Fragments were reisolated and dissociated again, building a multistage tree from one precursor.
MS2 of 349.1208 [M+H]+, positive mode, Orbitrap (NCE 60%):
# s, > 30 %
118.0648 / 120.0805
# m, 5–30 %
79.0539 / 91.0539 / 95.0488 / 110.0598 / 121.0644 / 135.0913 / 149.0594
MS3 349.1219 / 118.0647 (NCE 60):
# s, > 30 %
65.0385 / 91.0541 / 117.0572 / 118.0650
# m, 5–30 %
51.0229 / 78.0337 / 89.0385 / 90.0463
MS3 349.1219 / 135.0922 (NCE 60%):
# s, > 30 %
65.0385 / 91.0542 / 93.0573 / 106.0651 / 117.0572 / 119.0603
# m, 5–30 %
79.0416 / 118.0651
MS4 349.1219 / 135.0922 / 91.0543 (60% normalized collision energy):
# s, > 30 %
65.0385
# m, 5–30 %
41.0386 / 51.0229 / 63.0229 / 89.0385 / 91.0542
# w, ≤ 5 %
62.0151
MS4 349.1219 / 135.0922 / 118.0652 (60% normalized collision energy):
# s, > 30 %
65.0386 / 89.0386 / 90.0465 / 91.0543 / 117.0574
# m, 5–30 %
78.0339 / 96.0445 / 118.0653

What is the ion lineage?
C17H21N2O4S+, minus C9H13NO4S gives C8H8N+
C17H21N2O4S+, minus C9H10O4S gives C8H11N2+, minus CH4N2 gives C7H7+
C17H21N2O4S+, minus C9H10O4S gives C8H11N2+, minus H3N gives C8H8N+
Q: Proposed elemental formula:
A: C17H20N2O4S
Q: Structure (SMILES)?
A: Cc1cc(C(=O)O)cc(S(=O)(=O)NCc2ncccc2CC)c1C
